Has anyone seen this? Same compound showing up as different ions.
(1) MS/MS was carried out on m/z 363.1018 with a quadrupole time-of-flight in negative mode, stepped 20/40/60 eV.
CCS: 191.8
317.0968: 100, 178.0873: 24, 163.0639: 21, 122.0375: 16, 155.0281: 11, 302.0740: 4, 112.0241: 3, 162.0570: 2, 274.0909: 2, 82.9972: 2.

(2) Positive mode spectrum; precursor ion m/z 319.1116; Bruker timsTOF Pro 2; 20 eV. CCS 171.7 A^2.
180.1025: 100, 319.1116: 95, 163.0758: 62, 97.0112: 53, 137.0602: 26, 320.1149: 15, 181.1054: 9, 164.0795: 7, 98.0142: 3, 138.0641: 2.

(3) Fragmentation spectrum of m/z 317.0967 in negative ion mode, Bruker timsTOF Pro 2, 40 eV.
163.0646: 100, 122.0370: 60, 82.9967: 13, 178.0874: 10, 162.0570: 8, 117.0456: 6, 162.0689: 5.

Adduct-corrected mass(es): 318.1036 from 363.1018 as [M+HCOO]-; 318.1043 from 319.1116 as [M+H]+; 318.1040 from 317.0967 as [M-H]-.
- What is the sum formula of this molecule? C16H18N2O3S
- For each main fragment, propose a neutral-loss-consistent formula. from the [M+HCOO]- precursor, 317.0968 C16H17N2O3S-, 178.0873 C10H12NO2-, 163.0639 C9H9NO2-, 155.0281 C6H7N2OS-, 122.0375 C7H6O2-
- Report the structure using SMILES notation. c1(OC)cccc2c1OCC(NC(=O)NCc1cccs1)C2
